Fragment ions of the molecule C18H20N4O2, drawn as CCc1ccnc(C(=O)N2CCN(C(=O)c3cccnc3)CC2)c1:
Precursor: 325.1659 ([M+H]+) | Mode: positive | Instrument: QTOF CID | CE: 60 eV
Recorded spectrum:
s, 30-100%: m/z 77.039,78.034,106.065
m, 5-30%: m/z 77.036,79.057,106.027,124.075,252.139
